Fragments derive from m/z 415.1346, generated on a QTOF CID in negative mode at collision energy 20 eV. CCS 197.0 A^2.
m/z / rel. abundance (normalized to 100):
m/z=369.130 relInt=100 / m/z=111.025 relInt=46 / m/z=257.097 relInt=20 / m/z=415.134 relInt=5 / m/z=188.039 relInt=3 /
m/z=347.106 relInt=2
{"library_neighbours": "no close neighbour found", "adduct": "[M+HCOO]-", "formula": "C17H23FN2O4S", "groups": "sulfone, urea, benzene ring, pyrrolidine, aryl fluoride", "smiles": "CS(=O)(=O)CC1(CNC(=O)N2CCC(Oc3cccc(F)c3)C2)CC1"}
